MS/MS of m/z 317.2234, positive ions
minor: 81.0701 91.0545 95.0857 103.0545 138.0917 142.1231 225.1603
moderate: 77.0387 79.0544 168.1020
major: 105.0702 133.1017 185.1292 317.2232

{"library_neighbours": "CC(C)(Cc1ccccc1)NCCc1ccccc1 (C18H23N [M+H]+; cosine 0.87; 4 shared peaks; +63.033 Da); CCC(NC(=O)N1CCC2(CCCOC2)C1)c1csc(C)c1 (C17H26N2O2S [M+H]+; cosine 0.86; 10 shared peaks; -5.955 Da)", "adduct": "[M+H]+", "formula": "C19H28N2O2", "precursor_ion": "C19H29N2O2+", "fragments": "185.1292 C9H17N2O2+, 168.1020 C9H14NO2+, 142.1231 C8H16NO+, 133.1017 C10H13+, 105.0702 C8H9+, 103.0545 C8H7+, 79.0544 C6H7+, 77.0387 C6H5+", "smiles": "CCC(NC(=O)N1CCC2(CCOCC2)C1)c1ccc(C)cc1", "name": "N-[1-(4-methylphenyl)propyl]-8-oxa-2-azaspiro[4.5]decane-2-carboxamide", "instrument": "Bruker timsTOF Pro 2", "collision_energy": "stepped 20/40/60 eV", "ccs": "183.2"}
